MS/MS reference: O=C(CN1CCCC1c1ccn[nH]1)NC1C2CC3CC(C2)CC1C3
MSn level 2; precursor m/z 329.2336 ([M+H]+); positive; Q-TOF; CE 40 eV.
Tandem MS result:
150.1034 (100, C8H12N3+), 135.1174 (40, C10H15+), 121.0767 (25, C7H9N2+), 133.0767 (5, C8H9N2+), 329.2343 (5, C19H29N4O+), 93.0707 (3, C7H9+), 107.0862 (3, C8H11+)
Collision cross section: 187.6
